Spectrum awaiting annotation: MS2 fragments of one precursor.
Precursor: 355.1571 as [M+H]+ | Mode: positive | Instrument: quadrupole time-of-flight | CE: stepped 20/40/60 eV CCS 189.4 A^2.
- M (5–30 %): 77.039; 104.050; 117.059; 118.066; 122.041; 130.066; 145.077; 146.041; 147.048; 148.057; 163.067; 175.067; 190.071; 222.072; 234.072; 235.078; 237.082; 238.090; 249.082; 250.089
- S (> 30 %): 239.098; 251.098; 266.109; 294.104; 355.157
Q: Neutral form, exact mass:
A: 354.1492
Q: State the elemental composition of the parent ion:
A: C19H20FN4O2+
Q: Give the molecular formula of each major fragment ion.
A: 266.109 C16H13FN3+, 251.098 C16H12FN2+, 239.098 C15H12FN2+
Q: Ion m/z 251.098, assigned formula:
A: C16H12FN2+
Q: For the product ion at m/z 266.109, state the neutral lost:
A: C3H7NO2
Q: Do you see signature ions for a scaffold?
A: 77.039 = phenyl
Q: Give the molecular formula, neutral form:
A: C19H19FN4O2
Q: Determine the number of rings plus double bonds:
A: 12
Q: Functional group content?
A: urea, benzene ring, pyrazole, aryl fluoride
Q: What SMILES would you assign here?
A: CCONC(=O)NCc1cn(-c2ccccc2)nc1-c1ccc(F)cc1
